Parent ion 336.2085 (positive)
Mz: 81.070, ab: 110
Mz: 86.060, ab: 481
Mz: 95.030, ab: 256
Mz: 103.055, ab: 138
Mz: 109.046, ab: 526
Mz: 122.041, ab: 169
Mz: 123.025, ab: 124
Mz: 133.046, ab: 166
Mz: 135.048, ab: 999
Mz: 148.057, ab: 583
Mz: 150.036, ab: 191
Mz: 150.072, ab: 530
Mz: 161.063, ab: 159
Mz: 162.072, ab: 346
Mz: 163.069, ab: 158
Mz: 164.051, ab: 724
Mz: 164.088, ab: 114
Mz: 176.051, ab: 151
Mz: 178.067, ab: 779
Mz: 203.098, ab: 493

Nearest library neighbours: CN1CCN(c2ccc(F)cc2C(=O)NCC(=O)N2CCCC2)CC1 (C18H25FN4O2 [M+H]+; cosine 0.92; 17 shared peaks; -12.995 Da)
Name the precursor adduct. [M+H]+
Possible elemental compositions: C18H26FN3O2 (+0.9 ppm), C21H25N3O (+4.4 ppm), C11H23F2N9O (+5.6 ppm); 19 CHNOPSFCl formulas within 10 ppm
Best-fit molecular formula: C18H26FN3O2
Determine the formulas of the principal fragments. 178.067 C10H9FNO+, 164.051 C9H7FNO+, 150.072 C9H9FN+, 148.057 C9H7FN+, 135.048 C8H6FN+
Annotation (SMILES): CN1CCN(c2ccc(F)cc2C(=O)NC2CCC(O)CC2)CC1
Instrument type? Bruker timsTOF Pro 2
CE: 60 eV
CCS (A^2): 185.1
